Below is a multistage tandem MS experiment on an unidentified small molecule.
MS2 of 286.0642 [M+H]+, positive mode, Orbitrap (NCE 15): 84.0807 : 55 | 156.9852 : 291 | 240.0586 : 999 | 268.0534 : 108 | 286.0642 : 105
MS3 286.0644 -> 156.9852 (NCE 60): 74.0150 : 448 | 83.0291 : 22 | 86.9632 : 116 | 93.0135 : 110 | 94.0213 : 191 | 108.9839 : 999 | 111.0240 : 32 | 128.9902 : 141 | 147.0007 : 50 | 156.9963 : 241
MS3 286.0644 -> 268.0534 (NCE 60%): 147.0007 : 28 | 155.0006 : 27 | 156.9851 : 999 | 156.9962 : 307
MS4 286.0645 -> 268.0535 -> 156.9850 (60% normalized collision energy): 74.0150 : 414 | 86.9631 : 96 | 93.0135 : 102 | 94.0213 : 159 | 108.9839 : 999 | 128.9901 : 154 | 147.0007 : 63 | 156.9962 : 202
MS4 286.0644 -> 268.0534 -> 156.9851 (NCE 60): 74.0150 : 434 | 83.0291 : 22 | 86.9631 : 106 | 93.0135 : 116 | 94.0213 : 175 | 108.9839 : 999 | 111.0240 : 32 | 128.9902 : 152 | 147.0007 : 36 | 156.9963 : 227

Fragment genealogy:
C13H14ClFNO3+ -(C6H11NO2)-> C7H3ClFO+
C13H14ClFNO3+ -(H2O)-> C13H12ClFNO2+ -(C6H9NO)-> C7H3ClFO+
C13H14ClFNO3+ -(H2O)-> C13H12ClFNO2+ -(C6H9NO)-> C7H3ClFO+
1. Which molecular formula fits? C13H13ClFNO3
2. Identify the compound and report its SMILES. O=C(NC1(C(=O)O)CCCC1)c1cccc(F)c1Cl
